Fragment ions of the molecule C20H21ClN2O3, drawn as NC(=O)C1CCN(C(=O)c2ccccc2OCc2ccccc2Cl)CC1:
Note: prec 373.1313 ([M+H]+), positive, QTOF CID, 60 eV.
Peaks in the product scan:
89.039;10.8|99.000;5.3|125.016;100.0
